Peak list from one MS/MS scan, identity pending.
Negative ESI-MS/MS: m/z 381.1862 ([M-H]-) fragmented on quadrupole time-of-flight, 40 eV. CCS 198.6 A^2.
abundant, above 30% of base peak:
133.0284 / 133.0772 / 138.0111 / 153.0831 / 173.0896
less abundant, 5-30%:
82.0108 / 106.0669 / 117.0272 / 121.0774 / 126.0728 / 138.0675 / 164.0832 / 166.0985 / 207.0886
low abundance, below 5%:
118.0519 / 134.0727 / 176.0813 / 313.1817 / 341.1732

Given [M-H]-, one obtains M = 381.1862 + 1.0073 = 382.1935 Da.
Candidate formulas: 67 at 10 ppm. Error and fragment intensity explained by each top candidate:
C18H28FN4O2P +0.2 ppm, 99%
C17H24F2N6O2 +1.6 ppm, 99%
C12H25ClF2N10 +3.8 ppm, 99%
C17H27FN6OS -4.3 ppm, 97%
The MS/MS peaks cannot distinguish C17H24F2N6O2 from C12H25ClF2N10. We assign C17H24F2N6O2 (+1.6 ppm error, RDBE 8).
Observed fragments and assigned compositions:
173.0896 C8H11F2N2-, loss of C9H12N4O2
153.0831 C8H10FN2-, loss of C9H13FN4O2
138.0111 C5HFN3O-, loss of C12H22FN3O
133.0772 C8H9N2-, loss of C9H14F2N4O2
117.0272 C4H3F2N2-, loss of C13H20N4O2
Fragment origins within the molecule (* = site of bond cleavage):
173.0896 *c1cnn(CC(C)C)c1C(F)F
117.0272 *c1cnn(*)c1C(F)F
Everything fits COCc1nc2n(n1)CC(NC(=O)c1cnn(CC(C)C)c1C(F)F)CC2, a C17H24F2N6O2 molecule.
